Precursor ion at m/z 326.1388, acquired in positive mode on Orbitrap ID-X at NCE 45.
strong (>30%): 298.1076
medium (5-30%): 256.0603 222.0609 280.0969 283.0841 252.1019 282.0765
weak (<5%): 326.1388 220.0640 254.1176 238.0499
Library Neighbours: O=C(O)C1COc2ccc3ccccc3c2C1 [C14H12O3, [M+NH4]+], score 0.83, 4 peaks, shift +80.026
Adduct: [M+H]+
Formula: C19H19NO4
Fragments: 298.1076 C17H16NO4+; 283.0841 C16H13NO4+; 280.0969 C17H14NO3+; 256.0603 C14H10NO4+; 252.1019 C16H14NO2+
Smiles: CCOC(=O)c1cc2c(=O)c3cc(C(C)C)ccc3oc2nc1C
